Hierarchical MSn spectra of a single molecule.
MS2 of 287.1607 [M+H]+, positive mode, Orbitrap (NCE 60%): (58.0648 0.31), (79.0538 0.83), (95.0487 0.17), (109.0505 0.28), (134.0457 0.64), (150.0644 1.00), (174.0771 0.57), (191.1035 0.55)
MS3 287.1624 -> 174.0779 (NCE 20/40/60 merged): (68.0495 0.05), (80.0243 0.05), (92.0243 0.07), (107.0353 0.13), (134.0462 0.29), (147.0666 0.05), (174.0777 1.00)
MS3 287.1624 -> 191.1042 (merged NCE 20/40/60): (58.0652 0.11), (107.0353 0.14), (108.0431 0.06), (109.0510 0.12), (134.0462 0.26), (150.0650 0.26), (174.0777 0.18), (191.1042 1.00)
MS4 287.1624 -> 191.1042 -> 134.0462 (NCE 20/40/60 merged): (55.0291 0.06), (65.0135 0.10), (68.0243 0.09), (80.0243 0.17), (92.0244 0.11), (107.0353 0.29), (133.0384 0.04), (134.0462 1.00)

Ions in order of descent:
C14H19N6O+ -(C6H11NO)-> C8H8N5+
C14H19N6O+ -(C6H8O)-> C8H11N6+ -(C3H7N)-> C5H4N5+
State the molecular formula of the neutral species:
C14H18N6O
Best-matching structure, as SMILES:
Nc1nc(NC2CC2)c2ncn(C3C=CC(CO)C3)c2n1
Substance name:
abacavir
